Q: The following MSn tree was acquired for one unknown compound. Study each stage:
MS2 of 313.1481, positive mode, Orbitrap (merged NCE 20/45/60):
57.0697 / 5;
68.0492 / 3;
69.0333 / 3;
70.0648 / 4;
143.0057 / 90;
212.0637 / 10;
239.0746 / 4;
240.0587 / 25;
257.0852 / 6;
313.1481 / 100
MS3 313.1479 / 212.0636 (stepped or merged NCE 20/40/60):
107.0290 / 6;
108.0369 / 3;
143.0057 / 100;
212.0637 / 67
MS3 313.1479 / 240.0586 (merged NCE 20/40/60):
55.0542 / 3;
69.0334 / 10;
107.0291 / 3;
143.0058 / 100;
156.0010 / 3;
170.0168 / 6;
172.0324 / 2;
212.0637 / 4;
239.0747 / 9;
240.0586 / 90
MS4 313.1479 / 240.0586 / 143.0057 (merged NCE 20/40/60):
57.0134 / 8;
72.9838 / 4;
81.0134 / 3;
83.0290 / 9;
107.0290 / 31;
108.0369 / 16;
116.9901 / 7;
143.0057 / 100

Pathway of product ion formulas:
C16H23ClFN2O+, minus C5H11NO gives C11H12ClFN+
C16H23ClFN2O+, minus C4H11N gives C12H12ClFNO+, minus C5H7NO gives C7H5ClF+
Adduct	[M+H]+
Formula	C16H22ClFN2O
Smiles	CC(C)(C)NC(=O)C1CCN(Cc2c(F)cccc2Cl)C1
Name	N-tert-butyl-1-[(2-chloro-6-fluorophenyl)methyl]pyrrolidine-3-carboxamide
